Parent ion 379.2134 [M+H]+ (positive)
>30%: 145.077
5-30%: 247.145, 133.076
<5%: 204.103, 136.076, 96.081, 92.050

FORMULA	C22H26N4O2
GROUPS	amide; methoxy; tertiary amine; benzene ring; pyridine; piperidine; imidazole
SMILES	COc1ccccc1NC(=O)C1CCN(Cc2cnc3ccc(C)cn23)CC1
NAME	N-(2-methoxyphenyl)-1-({6-methylimidazo[1,2-a]pyridin-3-yl}methyl)piperidine-4-carboxamide
INSTRUMENT	Bruker timsTOF Pro 2
COLLISION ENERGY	40 eV
CCS	194.8
